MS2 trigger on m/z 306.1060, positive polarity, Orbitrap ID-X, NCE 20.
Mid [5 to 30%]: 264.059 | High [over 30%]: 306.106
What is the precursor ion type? [M+H]+. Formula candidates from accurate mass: C18H15N3S (+0.2 ppm), C10H11N9O3 (+0.8 ppm), C8H13F2N9S (+1.5 ppm); 20 CHNOPSFCl formulas within 5 ppm. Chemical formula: C18H15N3S. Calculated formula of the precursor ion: C18H16N3S+. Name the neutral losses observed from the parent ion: C3H6 (propene) to 264.059. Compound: 3-(propylthio)phenanthro[9,10-e][1,2,4]triazine. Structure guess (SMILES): CCCSc1nnc2c3ccccc3c3ccccc3c2n1.
